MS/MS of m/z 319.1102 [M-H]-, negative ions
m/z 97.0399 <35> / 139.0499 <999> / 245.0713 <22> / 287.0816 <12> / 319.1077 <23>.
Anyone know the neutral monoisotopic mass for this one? 320.1172. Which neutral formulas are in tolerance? C16H17FN2O4 (+0.8 ppm), C12H21F4O3P (+3.2 ppm), C10H18FN6O3P (+4.0 ppm); 31 CHNOPSFCl formulas within 5 ppm. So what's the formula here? C16H17FN2O4. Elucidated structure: COC(=O)C1C(c2cccc(F)c2)c2c([nH][nH]c2=O)CC1(C)O. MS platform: Orbitrap ID-X. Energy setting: 20% (normalized).
